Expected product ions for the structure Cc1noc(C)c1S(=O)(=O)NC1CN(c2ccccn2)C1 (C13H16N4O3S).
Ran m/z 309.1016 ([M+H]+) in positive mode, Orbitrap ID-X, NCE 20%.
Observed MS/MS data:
peaks = [(309.1015,100),(212.0488,13),(196.0539,2),(134.0836,3),(133.0758,4),(119.0601,2),(107.0601,8)]
